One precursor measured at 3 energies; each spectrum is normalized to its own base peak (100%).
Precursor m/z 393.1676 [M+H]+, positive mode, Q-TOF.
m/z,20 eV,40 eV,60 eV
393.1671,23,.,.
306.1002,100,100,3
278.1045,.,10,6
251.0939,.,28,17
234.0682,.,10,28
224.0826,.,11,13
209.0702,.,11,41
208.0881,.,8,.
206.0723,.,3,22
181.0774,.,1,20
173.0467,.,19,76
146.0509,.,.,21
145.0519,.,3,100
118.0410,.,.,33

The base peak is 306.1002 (C16H12N5O2+) when the collision energy is low and 145.0519 (C7H5N4+) when it is high.
FORMULA: C20H20N6O3
SMILES: Cc1ccc(NC(=O)c2ccnc(-n3cncn3)c2)cc1C(=O)N1CCOCC1
